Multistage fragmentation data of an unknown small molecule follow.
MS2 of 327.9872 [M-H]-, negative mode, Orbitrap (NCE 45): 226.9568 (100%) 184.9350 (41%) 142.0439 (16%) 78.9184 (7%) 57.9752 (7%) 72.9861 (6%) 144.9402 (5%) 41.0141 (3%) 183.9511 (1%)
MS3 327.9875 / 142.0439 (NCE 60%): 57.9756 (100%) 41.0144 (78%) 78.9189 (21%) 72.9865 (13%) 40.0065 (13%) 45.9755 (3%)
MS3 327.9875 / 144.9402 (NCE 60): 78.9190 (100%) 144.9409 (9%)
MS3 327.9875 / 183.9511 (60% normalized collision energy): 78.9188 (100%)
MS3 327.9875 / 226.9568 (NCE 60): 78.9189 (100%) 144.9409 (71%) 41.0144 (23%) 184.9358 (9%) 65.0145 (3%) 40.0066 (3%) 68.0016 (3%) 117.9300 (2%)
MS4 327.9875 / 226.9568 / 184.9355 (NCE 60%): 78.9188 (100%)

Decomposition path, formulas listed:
C10H11BrN5OS-, minus C5H3BrN2O gives C5H8N3S-
C10H11BrN5OS-, minus C7H9N3OS gives C3H2BrN2-
C10H11BrN5OS-, minus C5H8N2OS gives C5H3BrN3-
1. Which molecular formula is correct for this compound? C10H12BrN5OS
2. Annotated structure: CC(C)c1nnc(NC(=O)Cn2cc(Br)cn2)s1
